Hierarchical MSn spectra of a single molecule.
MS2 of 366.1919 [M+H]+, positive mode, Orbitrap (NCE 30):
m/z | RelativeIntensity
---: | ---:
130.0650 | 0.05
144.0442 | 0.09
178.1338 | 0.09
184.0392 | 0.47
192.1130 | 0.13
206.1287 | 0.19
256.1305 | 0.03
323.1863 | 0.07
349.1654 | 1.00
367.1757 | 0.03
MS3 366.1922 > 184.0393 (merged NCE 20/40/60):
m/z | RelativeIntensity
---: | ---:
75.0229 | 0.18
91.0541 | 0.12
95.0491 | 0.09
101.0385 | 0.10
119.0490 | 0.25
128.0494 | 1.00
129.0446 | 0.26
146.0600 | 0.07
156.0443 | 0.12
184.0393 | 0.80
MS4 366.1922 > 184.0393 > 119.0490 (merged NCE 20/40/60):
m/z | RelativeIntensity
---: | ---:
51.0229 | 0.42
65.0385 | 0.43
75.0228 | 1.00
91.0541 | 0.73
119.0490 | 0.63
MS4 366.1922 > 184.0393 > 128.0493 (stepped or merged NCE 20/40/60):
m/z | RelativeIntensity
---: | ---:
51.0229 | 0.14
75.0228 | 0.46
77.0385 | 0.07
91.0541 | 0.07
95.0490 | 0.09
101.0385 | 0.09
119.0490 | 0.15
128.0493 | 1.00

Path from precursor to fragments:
C20H24N5O2+ -(C9H18N4)-> C11H6NO2+ -(C2O2)-> C9H6N+
Formula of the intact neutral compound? C20H23N5O2
What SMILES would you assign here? Cc1cc(C2CCCN(C(=O)Cn3cc(C(N)=O)c4ccccc43)C2)n[nH]1
